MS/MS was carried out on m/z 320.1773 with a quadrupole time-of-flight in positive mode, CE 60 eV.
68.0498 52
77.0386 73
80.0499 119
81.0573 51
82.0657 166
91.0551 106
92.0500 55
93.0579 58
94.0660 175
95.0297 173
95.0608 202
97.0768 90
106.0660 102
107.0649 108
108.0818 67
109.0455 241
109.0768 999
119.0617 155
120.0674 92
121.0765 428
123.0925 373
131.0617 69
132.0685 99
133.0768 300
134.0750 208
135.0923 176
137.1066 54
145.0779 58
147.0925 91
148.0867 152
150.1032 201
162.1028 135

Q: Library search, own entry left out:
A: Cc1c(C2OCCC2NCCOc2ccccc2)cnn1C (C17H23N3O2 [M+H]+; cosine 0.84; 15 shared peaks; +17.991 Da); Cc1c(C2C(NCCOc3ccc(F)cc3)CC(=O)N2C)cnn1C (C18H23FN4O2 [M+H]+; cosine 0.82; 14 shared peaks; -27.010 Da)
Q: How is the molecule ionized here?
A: [M+H]+
Q: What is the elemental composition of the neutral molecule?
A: C17H22FN3O2
Q: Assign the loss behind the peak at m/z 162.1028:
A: C8H11FO2
Q: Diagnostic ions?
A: 109.0455 = fluorobenzyl; 77.0386 = phenyl
Q: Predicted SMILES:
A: Cc1c(C2OCCC2NCCOc2cccc(F)c2)cnn1C
